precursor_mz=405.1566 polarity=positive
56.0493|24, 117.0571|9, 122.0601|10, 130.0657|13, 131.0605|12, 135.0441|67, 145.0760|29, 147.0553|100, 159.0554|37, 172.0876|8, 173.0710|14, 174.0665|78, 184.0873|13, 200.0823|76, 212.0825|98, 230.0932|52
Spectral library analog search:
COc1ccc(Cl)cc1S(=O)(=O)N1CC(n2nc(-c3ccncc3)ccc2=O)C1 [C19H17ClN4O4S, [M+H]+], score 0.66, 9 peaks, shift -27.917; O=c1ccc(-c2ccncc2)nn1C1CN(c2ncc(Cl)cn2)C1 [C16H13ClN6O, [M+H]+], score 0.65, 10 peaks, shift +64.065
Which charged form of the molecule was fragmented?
[M+H]+
What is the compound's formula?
C22H20N4O4
Elemental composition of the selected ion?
C22H21N4O4+
Tentative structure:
O=C(CC1COc2ccccc2O1)N1CC(n2nc(-c3ccncc3)ccc2=O)C1
Instrument:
Orbitrap ID-X
Collision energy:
60% (normalized)
